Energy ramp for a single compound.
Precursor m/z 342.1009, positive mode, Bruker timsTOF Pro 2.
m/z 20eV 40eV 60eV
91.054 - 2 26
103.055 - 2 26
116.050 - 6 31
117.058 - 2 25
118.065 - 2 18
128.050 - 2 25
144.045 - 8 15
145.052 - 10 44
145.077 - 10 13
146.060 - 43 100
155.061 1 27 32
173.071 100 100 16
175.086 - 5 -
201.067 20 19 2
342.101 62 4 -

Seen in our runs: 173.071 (C10H9N2O+) tops the low-energy scan, 146.060 (C9H8NO+) tops the high-energy scan.
1. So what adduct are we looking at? [M+H]+
2. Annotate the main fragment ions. 201.067 C11H9N2O2+; 173.071 C10H9N2O+; 155.061 C10H7N2+; 146.060 C9H8NO+; 145.077 C9H9N2+; 144.045 C9H6NO+; 128.050 C9H6N+; 118.065 C8H8N+
3. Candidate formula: C18H16ClN3O2
4. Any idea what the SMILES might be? N(C(=O)Cc1nn(C)c(=O)c2ccccc12)c1ccc(C)c(Cl)c1
